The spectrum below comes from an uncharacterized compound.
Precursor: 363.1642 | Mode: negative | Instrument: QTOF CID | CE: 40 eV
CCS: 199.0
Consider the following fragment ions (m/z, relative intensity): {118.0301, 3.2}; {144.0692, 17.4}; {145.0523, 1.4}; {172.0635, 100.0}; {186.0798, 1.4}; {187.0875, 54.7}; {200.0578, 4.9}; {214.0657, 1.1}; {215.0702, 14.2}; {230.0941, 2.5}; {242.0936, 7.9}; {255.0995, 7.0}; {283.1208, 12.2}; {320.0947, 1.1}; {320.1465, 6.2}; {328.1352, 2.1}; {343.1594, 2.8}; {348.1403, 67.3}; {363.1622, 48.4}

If [M-H]- is correct, the neutral compound is 363.1642 + 1.0073 = 364.1715 Da.
Formula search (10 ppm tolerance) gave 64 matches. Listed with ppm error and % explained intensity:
C18H22F2N4O2 +1.1 ppm, 99%
C13H20N10O3 -1.4 ppm, 98%
C10H21FN10O4 -4.5 ppm, 94%
C11H19F3N10O +5.3 ppm, 98%
Tie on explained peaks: C18H22F2N4O2 vs C13H20N10O3. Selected C18H22F2N4O2 at +1.1 ppm, RDBE 9.
Assign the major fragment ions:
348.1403 C17H18F2N4O2-, loss of a methyl radical (CH3)
283.1208 C15H15N4O2-, loss of C3H6F2
242.0936 C13H12N3O2-, loss of C5H9F2N
200.0578 C11H8N2O2-, loss of C7H13F2N2
187.0875 C11H11N2O-, loss of C7H10F2N2O
172.0635 C10H8N2O-, loss of C8H13F2N2O
144.0692 C9H8N2-, loss of C9H13F2N2O2
Fragments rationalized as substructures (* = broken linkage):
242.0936 *C(*)NC(=O)c1nc(-c2cccc(OC)c2)[nH]c1C
187.0875 *c1nc(-c2cccc(OC)c2)[nH]c1C
The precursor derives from N-[1-(2,2-difluoroethyl)pyrrolidin-3-yl]-2-(3-methoxyphenyl)-5-methyl-1H-imidazole-4-carboxamide (C18H22F2N4O2), SMILES COc1cccc(-c2nc(C(=O)NC3CCN(CC(F)F)C3)c(C)[nH]2)c1.
